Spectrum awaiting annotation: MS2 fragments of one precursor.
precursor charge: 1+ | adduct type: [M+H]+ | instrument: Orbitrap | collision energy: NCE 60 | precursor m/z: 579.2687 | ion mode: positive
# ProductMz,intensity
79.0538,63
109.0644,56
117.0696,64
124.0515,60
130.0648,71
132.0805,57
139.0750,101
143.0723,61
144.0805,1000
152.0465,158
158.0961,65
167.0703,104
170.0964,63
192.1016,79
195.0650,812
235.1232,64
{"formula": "C32H38N2O8", "smiles": "COC(=O)C1C2CC3c4[nH]c5ccccc5c4CCN3CC2CC(OC(=O)c2cc(OC)c(OC)c(OC)c2)C1OC", "name": "Deserpidine", "main_genus": "Rauvolfia"}
